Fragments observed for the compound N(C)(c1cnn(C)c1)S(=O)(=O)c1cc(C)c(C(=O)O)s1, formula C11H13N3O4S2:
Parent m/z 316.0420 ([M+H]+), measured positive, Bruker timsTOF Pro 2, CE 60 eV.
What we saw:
# Large [over 30%]
83.0604 110.0713
# Medium [5 to 30%]
69.0442 96.0549
# Small [up to 5%]
68.0485 93.0472 95.0255 127.0452 149.0663
CCS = 171.5
